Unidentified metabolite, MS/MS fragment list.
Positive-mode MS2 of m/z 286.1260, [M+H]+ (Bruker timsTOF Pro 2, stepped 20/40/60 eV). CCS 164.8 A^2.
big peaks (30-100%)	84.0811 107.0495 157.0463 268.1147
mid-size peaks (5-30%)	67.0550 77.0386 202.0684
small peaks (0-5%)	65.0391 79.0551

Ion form [M+H]+; neutral M computed as 286.1260 - 1.0073 = 285.1187.
Considering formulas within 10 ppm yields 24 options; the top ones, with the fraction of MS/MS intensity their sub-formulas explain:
C9H15N7O4 +0.6 ppm, 100%
C14H17F2NO3 +3.8 ppm, 100%
C17H16FNO2 +7.8 ppm, 100%
The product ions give C14H17F2NO3 and C9H15N7O4 the same support; formula: C14H17F2NO3 (+3.8 ppm, RDBE 6).
Formulas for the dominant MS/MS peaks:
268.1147 C14H16F2NO2+, loss of water (H2O)
202.0684 C9H10F2NO2+, loss of C5H8O
157.0463 C8H7F2O+, loss of C6H11NO2
107.0495 C7H7O+, loss of C7H11F2NO2; hydroxybenzyl
84.0811 C5H10N+, loss of C9H8F2O3
77.0386 C6H5+, loss of C8H13F2NO3; phenyl
67.0550 C5H7+, loss of C9H11F2NO3
Cleavage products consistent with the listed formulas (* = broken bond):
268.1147 *C1(CNC(=O)Cc2ccc(OC(F)F)cc2)CCC1
202.0684 *NC(=O)Cc1ccc(OC(F)F)cc1
157.0463 *Cc1ccc(OC(F)F)cc1
107.0495 *Cc1ccc(O*)cc1
Output: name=2-[4-(difluoromethoxy)phenyl]-N-[(1-hydroxycyclobutyl)methyl]acetamide; formula=C14H17F2NO3; smiles=FC(F)Oc1ccc(CC(=O)NCC2(O)CCC2)cc1
